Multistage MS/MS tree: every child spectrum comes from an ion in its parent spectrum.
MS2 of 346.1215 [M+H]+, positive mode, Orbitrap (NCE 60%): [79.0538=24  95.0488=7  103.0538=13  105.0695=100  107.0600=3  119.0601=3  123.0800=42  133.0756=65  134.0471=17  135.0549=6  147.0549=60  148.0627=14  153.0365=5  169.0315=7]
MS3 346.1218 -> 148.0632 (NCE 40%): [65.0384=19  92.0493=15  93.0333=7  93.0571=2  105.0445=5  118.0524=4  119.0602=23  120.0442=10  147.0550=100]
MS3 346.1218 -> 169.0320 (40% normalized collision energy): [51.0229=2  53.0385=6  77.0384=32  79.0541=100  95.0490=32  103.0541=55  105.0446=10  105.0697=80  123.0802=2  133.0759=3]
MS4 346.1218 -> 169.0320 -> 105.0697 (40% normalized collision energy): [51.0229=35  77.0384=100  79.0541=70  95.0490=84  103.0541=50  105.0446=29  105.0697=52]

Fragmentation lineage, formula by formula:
C17H20N3O3S+ -(C9H12NO2S)-> C8H8N2O+
C17H20N3O3S+ -(C9H11N3O)-> C8H9O2S+ -(O2S)-> C8H9+
{"formula": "C17H19N3O3S", "smiles": "Cc1ccc(S(=O)(=O)NCCn2cc(-c3ccco3)cn2)cc1C"}
